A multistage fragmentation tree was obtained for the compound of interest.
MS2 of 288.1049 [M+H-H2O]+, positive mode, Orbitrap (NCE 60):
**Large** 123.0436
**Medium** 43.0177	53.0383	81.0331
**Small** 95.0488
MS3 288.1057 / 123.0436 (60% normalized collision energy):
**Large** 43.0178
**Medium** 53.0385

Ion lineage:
C16H18NO2S+, minus C9H11NS gives C7H7O2+
formula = C16H19NO3S
smiles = Cc1cc(C(=O)NCC2(O)CCCc3sccc32)c(C)o1
